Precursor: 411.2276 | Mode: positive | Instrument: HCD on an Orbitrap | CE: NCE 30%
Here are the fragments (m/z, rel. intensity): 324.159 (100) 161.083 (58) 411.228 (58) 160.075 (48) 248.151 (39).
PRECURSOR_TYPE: [M+H]+
What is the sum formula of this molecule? C24H30N2O4
What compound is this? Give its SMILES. CC1(C)Cc2cccc(OCc3ccc(C(=O)NCCN4CCOCC4)cc3)c2O1
